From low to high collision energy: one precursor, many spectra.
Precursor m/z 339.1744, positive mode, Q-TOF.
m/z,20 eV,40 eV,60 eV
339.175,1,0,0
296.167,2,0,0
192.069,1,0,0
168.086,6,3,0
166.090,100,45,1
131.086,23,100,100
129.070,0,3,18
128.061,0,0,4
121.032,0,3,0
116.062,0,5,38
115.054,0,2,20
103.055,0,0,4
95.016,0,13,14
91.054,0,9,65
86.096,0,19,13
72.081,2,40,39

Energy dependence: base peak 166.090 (C6H16NO2S+) at low CE -> 131.086 (C10H11+) at high CE.
What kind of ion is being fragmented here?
[M+H]+
Assigned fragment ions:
166.090 C6H16NO2S+, 131.086 C10H11+, 129.070 C10H9+, 116.062 C9H8+, 115.054 C9H7+, 95.016 C2H7O2S+, 91.054 C7H7+, 86.096 C5H12N+
Identify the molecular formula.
C17H26N2O3S
Structure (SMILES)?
CCN(C(=O)NCc1ccc2c(c1)CCC2)C(C)CS(C)(=O)=O
